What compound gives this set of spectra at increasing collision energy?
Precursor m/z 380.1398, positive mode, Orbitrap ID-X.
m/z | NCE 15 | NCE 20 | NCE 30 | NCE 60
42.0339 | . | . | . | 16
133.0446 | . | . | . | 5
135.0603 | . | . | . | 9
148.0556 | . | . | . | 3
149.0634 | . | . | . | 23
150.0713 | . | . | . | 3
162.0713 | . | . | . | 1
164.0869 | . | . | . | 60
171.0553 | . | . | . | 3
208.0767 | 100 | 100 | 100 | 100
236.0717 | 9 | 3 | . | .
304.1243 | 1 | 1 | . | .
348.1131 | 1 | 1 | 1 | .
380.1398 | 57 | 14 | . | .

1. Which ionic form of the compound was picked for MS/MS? [M+H]+
2. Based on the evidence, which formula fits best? C21H18FN3O3
3. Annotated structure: COC(=O)N1CCc2ccc(F)cc2C1C(=O)Nc1cccc2cccnc12
